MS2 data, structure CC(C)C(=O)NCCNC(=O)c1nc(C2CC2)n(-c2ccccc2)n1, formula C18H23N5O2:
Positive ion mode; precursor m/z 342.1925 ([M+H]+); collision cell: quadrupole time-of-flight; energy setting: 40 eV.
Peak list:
114.0924 (34, C6H12NO+), 117.0456 (2), 211.0989 (57, C12H11N4+), 212.0826 (65, C12H10N3O+), 229.1093 (3, C12H13N4O+), 230.0931 (3), 254.1412 (30, C14H16N5+), 255.1249 (100, C14H15N4O+)
